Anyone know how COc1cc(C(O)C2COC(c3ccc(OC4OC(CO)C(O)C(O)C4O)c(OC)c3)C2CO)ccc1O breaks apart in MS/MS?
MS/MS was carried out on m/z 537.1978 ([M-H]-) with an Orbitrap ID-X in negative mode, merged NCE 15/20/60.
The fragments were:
peak_mz | Abundance (%) | ion
109.0292 | 25 | C6H5O2-
267.0650 | 24 | 
279.0648 | 26 | 
312.0985 | 27 | C18H16O5-
327.1219 | 88 | C19H19O5-
345.1321 | 21 | C19H21O6-
357.1320 | 41 | C20H21O6-
375.1426 | 100 | C20H23O7-
